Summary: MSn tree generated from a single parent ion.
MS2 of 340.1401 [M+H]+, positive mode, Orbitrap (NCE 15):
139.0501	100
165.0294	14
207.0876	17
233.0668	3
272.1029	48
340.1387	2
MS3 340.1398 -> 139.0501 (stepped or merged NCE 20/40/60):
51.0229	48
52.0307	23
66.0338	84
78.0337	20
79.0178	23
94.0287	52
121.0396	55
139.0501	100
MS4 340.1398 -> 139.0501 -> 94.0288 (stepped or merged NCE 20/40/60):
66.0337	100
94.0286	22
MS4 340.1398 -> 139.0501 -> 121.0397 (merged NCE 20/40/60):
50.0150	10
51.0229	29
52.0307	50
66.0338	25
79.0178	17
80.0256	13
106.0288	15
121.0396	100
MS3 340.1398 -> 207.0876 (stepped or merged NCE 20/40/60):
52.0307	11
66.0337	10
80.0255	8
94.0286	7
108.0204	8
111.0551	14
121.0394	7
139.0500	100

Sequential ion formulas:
C17H18N5O3+ -(C11H11N3O)-> C6H7N2O2+ -(CH3NO)-> C5H4NO+
C17H18N5O3+ -(C11H11N3O)-> C6H7N2O2+ -(H2O)-> C6H5N2O+
C17H18N5O3+ -(C8H7NO)-> C9H11N4O2+
formula: C17H17N5O3
smiles: Cc1ccc(NC(=O)NNC(=O)c2ccc(Cn3cccn3)o2)cc1
